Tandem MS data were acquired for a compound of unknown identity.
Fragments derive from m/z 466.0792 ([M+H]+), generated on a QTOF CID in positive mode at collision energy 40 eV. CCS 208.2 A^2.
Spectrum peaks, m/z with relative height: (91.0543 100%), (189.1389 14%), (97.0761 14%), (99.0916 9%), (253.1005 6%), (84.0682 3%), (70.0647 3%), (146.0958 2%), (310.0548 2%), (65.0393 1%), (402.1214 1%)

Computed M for [M+H]+: 466.0792 - 1.0073 = 465.0719
Allowing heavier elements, C20H24BrN3O3S fits at -0.5 ppm (RDBE 10).
Assign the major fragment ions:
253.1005 C12H17N2O2S+, loss of C8H8BrNO
189.1389 C12H17N2+, loss of C8H8BrNO3S
99.0916 C5H11N2+, loss of C15H14BrNO3S
97.0761 C5H9N2+, loss of C15H16BrNO3S
91.0543 C7H7+, loss of C13H18BrN3O3S; benzyl/tropylium
Give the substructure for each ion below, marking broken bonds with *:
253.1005 *CN1CCN(S(=O)(=O)Cc2ccccc2)CC1
99.0916 *CN1CCN(*)CC1
97.0761 *CN1CCN(*)CC1
91.0543 *Cc1ccccc1
Confirmed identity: N-(4-bromo-2-methylphenyl)-2-(4-phenylmethanesulfonylpiperazin-1-yl)acetamide, C20H24BrN3O3S, Cc1cc(Br)ccc1NC(=O)CN1CCN(S(=O)(=O)Cc2ccccc2)CC1
